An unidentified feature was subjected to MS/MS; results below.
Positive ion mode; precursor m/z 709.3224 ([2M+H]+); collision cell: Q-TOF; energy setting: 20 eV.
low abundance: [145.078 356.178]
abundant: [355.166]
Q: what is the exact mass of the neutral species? 354.1580
Q: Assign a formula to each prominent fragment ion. 355.166 C20H23N2O4+
m/z 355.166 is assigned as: C20H23N2O4+
Elemental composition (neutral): C20H22N2O4
Detected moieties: ester; methoxy; benzene ring; pyridine; imidazole
Proposed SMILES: COc1cc(C(=O)OCc2cn3cc(C)ccc3n2)ccc1OC(C)C
